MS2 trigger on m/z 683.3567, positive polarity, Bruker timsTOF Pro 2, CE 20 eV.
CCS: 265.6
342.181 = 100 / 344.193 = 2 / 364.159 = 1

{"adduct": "[2M+H]+", "formula": "C19H23N3O3", "fragments": "342.181 C19H24N3O3+"}
